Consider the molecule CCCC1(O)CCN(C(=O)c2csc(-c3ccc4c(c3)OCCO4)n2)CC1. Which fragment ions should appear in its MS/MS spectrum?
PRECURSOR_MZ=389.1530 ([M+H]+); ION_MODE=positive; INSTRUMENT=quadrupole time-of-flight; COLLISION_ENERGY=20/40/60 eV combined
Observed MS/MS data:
<pre>
246.0231   999 (C12H8NO3S+)
371.1425   393 (C20H23N2O3S+)
275.0491   304 (C13H11N2O3S+)
174.0559   286
263.0494   254
218.0278   224 (C11H8NO2S+)
264.0363   179
389.1540   177 (C20H25N2O4S+)
167.0171   166
161.0481   102
109.1019   59 (C8H13+)
</pre>
Collision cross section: 198.4
